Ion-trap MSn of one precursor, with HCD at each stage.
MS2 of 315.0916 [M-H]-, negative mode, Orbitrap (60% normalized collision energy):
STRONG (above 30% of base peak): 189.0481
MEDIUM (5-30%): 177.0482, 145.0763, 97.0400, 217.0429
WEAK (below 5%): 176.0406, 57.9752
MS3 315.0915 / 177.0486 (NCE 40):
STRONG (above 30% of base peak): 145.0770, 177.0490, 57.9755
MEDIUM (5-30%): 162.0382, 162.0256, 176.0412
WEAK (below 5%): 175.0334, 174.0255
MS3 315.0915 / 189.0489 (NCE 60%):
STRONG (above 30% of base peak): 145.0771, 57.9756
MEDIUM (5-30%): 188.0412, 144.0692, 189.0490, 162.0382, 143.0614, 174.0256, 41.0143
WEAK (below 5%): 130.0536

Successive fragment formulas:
C15H15N4O2S-, minus C6H6N2O2 gives C9H9N2S-
C15H15N4O2S-, minus C5H6N2O2 gives C10H9N2S-
Which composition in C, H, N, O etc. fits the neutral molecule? C15H16N4O2S
Report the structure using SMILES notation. Cc1cc(NC(=O)CSc2nc3cc(C)c(C)cc3[nH]2)no1
